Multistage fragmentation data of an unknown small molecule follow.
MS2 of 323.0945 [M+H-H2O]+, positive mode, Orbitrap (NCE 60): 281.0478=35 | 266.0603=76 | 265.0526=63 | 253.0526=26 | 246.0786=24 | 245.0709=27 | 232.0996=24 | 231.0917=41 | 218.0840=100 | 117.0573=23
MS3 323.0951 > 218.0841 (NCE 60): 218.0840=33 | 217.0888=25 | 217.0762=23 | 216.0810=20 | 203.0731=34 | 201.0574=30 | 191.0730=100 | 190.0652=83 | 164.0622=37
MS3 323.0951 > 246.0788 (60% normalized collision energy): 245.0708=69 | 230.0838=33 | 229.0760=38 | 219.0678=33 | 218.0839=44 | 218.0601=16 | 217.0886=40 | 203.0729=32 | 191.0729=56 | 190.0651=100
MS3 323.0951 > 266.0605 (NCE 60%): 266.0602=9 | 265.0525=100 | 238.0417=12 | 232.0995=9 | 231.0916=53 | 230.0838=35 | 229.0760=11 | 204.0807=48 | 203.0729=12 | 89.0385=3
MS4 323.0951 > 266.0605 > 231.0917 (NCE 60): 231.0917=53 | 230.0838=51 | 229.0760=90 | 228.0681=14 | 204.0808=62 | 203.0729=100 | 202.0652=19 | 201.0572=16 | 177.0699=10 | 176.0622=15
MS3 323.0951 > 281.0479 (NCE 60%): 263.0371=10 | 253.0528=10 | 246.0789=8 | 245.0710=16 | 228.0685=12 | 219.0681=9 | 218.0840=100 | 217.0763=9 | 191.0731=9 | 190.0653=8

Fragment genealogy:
C19H16ClN2O+ -(C4H6ClO)-> C15H10N2+
C19H16ClN2O+ -(C3H6Cl)-> C16H10N2O+
C19H16ClN2O+ -(C3H6)-> C16H10ClN2O+
Q: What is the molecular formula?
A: C19H17ClN2O2
Q: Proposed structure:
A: CCCN1C(=O)C(O)(c2c[nH]c3ccccc23)c2cc(Cl)ccc21
Q: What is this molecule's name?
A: 5-chloro-1-propyl-3-hydroxy-1,3-dihydro-3,3'-(1'H,2H)-bisindol-2-one
